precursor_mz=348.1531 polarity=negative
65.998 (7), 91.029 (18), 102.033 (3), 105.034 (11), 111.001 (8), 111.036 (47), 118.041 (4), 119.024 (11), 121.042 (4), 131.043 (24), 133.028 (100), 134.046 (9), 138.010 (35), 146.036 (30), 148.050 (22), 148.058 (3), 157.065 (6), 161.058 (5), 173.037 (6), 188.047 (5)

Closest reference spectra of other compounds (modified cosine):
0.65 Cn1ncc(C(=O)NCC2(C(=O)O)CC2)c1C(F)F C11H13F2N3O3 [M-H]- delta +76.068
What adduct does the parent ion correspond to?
[M-H]-
Neutral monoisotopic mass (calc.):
349.1602
Which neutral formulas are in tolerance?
C18H21F2N3O2 (+0.6 ppm), C12H26ClF2N3O4 (+6.8 ppm), C20H28ClNS (-7.8 ppm), C17H23N3O5 (-9.7 ppm); 50 CHNOPSFCl formulas within 10 ppm
From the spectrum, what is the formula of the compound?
C18H21F2N3O2
Assigned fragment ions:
157.065 C11H9O-; 148.050 C7H6N3O-; 146.036 C7H4N3O-; 138.010 C5HFN3O-; 131.043 C5H5F2N2-; 119.024 C6H3N2O-; 111.036 C5H4FN2-; 91.029 C5H3N2-
2D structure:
CCC1(CNC(=O)c2cnn(C)c2C(F)F)OCCc2ccccc21
Instrument:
Bruker timsTOF Pro 2
Which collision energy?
60 eV
CCS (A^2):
181.9
